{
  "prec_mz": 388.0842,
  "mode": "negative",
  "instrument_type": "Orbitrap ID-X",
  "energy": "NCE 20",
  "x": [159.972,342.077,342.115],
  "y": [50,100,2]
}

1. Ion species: [M+HCOO]-
2. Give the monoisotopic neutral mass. 343.0854
3. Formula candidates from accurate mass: C10H16ClF2N5O4 (+0.3 ppm), C15H19Cl2N3O2 (+1.6 ppm), C19H10FN5O (-2.7 ppm), C13H15ClFN5O3 (+3.6 ppm); 42 CHNOPSFCl formulas within 5 ppm
4. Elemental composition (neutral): C15H19Cl2N3O2
5. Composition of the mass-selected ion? C16H20Cl2N3O4-
6. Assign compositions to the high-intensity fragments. 342.077 C15H18Cl2N3O2-
7. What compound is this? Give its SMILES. O=C(Nc1ccc(Cl)c(Cl)c1)NC1CN(C2CCOCC2)C1
8. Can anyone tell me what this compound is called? 1-(3,4-Dichlorophenyl)-3-[1-(oxan-4-yl)azetidin-3-yl]urea
